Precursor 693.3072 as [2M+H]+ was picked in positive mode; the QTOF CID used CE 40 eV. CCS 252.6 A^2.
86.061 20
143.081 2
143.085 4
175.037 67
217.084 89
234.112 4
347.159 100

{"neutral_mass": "346.1504", "formula": "C16H21F3N2O3", "precursor_ion": "C32H43F6N4O6+", "fragments": "234.112 C13H16NO3+; 217.084 C11H12F3O+; 175.037 C8H6F3O+; 86.061 C4H8NO+", "smiles": "CC(C)Oc1ccc(CNC(=O)C2COCCN2)c(C(F)(F)F)c1"}
